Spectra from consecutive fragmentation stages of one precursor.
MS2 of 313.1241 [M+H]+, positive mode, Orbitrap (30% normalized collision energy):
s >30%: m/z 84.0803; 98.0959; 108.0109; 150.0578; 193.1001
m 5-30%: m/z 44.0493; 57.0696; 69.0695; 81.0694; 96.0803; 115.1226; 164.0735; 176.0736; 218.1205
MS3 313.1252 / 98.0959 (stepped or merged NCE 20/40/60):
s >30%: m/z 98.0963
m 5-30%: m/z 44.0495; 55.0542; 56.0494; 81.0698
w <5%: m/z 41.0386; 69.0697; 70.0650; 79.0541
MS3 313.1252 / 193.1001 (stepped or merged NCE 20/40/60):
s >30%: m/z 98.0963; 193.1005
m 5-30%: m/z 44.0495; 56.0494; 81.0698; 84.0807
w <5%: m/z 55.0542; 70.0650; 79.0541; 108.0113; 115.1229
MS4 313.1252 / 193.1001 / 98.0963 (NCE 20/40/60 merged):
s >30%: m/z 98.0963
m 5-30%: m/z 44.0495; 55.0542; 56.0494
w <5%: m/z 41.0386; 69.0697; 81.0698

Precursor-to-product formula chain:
C11H25N2O4S2+, minus C5H13NO4S2 gives C6H12N+
C11H25N2O4S2+, minus C4H8O2S gives C7H17N2O2S+, minus CH5NO2S gives C6H12N+
1. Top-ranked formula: C11H24N2O4S2
2. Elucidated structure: CCCCS(=O)(=O)N1CCCCC1CNS(C)(=O)=O
